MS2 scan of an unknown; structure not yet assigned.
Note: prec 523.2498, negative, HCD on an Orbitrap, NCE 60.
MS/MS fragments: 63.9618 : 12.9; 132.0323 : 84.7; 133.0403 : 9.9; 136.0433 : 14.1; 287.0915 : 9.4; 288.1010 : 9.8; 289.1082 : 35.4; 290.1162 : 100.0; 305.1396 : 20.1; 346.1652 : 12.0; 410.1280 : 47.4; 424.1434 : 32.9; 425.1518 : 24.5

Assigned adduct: [M-H]-. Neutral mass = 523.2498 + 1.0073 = 524.2571 Da.
Even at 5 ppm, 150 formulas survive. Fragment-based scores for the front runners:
C27H42ClN2O4P 0.0 ppm, 85%
C27H36N6O3S +0.2 ppm, 92%
C25H30F2N10O -0.3 ppm, 68%
C27H33F5N4O -0.7 ppm, 68%
C35H32N4O -1.0 ppm, 88%
The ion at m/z 136.0433 discriminates the candidates: C27H36N6O3S gives C4H10NO2S-, while C35H32N4O offers no subformula.
C27H36N6O3S explains the most fragment signal, so it is taken as the formula (+0.2 ppm, 13 rings plus double bonds).
Breaking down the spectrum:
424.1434 C21H22N5O3S-, loss of C6H13N
410.1280 C20H20N5O3S-, loss of C7H15N
136.0433 C4H10NO2S-, loss of C23H25N5O
63.9618 O2S-, loss of C27H35N6O
Here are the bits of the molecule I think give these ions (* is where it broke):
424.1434 *Oc1ccc(Nc2ncc(C)c(Nc3cccc(S(=O)(=O)NC(C)(C)C)c3)n2)cc1
136.0433 *S(=O)(=O)NC(C)(C)C
Identification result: Fedratinib (C27H36N6O3S) with SMILES c1(Nc2cccc(S(=O)(=O)NC(C)(C)C)c2)nc(Nc2ccc(OCCN3CCCC3)cc2)ncc1C.
Into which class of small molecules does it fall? Benzene and substituted derivatives / Benzenesulfonamides
